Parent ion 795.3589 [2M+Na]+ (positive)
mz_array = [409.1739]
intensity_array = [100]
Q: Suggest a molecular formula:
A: C21H26N2O5
Q: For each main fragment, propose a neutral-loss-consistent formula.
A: 409.1739 C21H26N2NaO5+
Q: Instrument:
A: Bruker timsTOF Pro 2
Q: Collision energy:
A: 40 eV
Q: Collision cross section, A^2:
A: 275.4
